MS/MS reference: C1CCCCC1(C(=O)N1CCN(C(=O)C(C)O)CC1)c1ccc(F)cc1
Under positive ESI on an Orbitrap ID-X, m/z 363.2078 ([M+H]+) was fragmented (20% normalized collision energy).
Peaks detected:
177.1071 <999> [C12H14F+]
159.1124 <429> [C7H15N2O2+]
109.0446 <57> [C7H6F+]
